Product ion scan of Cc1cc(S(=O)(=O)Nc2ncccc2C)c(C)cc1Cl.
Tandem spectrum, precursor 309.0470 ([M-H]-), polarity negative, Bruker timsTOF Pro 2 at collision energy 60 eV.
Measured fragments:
91.0292	17	C5H3N2-
91.0320	22
105.0458	97	C6H5N2-
107.0618	100	C6H7N2-
139.0295	31
139.0329	20
139.0357	23
155.0246	13
156.9886	29	C7H6ClS-
184.9813	22
184.9883	32
184.9931	12
Ion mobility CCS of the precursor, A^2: 167.8
